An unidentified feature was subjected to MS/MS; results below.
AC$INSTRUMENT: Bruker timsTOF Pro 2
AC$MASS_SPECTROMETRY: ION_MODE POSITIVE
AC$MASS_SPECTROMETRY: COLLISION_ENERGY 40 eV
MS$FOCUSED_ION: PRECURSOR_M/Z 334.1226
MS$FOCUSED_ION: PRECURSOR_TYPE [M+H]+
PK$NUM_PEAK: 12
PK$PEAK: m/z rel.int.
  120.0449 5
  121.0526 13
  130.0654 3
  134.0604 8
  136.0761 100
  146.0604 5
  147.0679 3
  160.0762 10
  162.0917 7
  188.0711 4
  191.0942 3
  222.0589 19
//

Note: [M+H]+ assumed; M = 334.1226 - 1.0073 = 333.1153 Da.
Q: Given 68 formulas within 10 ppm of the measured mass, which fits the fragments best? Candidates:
C9H19N9OS2 -0.2 ppm, 100%
C14H13F2N7O +1.1 ppm, 100%
C16H19N3O3S +1.8 ppm, 100%
C14H16FN7S -5.6 ppm, 100%
Tied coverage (C16H19N3O3S / C9H19N9OS2). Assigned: C16H19N3O3S | +1.8 ppm | RDBE 9
Here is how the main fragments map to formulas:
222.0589 C11H12NO2S+, loss of C5H8N2O
162.0917 C10H12NO+, loss of C6H8N2O2S
160.0762 C10H10NO+, loss of C6H10N2O2S
136.0761 C8H10NO+, loss of C8H10N2O2S
134.0604 C8H8NO+, loss of C8H12N2O2S
121.0526 C7H7NO+, loss of C9H13N2O2S
120.0449 C7H6NO+, loss of C9H14N2O2S
Structural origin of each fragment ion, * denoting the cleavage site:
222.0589 *SC1CCN(c2ccccc2OC)C1=O
160.0762 *c1ccccc1N1CCC(*)C1=O
136.0761 *CN(*)c1ccccc1OC
134.0604 *CN(*)c1ccccc1OC
Identified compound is 1-(2-methoxyphenyl)-3-[(5-propyl-1,3,4-oxadiazol-2-yl)sulfanyl]pyrrolidin-2-one; C16H19N3O3S; CCCc1nnc(SC2CCN(c3ccccc3OC)C2=O)o1
